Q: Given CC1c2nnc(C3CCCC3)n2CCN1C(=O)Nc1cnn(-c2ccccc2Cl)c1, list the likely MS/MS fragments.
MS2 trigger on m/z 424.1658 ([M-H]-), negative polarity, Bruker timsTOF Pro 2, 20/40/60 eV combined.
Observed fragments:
n	m/e	INTENSITY [%]	label
1	162.103	33	C9H12N3-
2	163.111	17
3	164.119	6	C9H14N3-
4	165.022	3
5	191.002	3
6	192.033	3	C9H7ClN3-
7	205.146	100	C11H17N4-
8	261.055	5	C12H10ClN4O-
9	424.166	27	C21H23ClN7O-
Ion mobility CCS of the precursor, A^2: 215.6
